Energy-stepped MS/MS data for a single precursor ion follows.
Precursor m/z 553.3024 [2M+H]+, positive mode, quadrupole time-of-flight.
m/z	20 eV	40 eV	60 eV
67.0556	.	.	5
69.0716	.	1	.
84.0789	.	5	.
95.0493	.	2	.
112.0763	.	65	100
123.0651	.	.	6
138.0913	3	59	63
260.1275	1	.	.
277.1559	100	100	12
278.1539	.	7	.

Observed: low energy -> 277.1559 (C15H21N2O3+) base peak; high energy -> 112.0763 (C6H10NO+) base peak.
{"formula": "C15H20N2O3", "name": "N-(3-hydroxy-2,4-dimethylphenyl)-7-oxoazepane-2-carboxamide", "smiles": "C1CCCC(=O)NC1C(=O)Nc1ccc(C)c(O)c1C"}
